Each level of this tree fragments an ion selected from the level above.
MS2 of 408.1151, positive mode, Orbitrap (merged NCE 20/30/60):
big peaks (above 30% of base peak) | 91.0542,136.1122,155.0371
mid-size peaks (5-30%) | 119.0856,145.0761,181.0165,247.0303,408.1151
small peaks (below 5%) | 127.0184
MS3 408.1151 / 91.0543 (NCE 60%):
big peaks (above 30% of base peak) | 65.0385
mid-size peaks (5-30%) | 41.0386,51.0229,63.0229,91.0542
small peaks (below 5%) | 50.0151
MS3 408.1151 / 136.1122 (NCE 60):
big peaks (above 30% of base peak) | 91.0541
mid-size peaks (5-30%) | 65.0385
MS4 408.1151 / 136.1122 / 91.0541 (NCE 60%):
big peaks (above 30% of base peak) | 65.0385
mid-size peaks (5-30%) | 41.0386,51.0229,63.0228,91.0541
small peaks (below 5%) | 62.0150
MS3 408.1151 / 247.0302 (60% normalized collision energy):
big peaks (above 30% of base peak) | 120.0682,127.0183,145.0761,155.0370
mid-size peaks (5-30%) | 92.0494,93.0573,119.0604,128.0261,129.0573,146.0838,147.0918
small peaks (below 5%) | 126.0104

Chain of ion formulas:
C19H23ClN3O3S+, minus C12H16ClN3O3S gives C7H7+
C19H23ClN3O3S+, minus C10H9ClN2O3S gives C9H14N+, minus C2H7N gives C7H7+
C19H23ClN3O3S+, minus C10H11NO gives C9H12ClN2O2S+
Selected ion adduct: [M+H]+
Which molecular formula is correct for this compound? C19H22ClN3O3S
Structure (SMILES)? O=C(NCCCc1ccccc1)Nc1ccc(Cl)c(N2CCCS2(=O)=O)c1
